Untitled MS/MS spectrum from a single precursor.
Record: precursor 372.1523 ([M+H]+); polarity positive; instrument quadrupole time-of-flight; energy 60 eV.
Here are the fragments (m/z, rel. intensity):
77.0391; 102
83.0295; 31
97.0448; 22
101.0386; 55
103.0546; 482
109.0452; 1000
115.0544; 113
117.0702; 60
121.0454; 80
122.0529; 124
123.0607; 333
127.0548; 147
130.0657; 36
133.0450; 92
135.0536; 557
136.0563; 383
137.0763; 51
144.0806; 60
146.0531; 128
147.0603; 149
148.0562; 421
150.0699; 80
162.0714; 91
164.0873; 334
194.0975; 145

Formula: C20H19F2N3O2. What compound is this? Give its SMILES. Cc1ccc(-c2noc(CN3CCOC(c4ccc(F)cc4)C3)n2)cc1F.
